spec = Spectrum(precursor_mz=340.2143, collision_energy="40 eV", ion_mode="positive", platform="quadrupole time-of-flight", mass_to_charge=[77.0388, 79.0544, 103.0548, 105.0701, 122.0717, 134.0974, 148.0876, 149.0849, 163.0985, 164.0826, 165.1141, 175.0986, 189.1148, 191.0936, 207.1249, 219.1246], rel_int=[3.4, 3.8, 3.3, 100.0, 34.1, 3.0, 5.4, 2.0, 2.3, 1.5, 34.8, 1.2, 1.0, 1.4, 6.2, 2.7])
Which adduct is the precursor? [M+H]+. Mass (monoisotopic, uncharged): 339.2059. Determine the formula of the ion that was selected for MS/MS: C19H26N5O+. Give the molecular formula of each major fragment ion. 207.1249 C10H15N4O+, 165.1141 C8H13N4+, 148.0876 C8H10N3+, 122.0717 C6H8N3+, 105.0701 C8H9+. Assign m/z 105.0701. C8H9+. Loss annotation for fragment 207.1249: C9H11N. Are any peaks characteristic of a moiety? 77.0388 = phenyl. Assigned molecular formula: C19H25N5O. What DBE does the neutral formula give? 10. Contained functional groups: amide, secondary amine, aniline nitrogen, benzene ring, piperazine, pyrimidine. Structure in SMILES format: Cc1cccc(CNCCC(=O)N2CCN(c3ncccn3)CC2)c1.
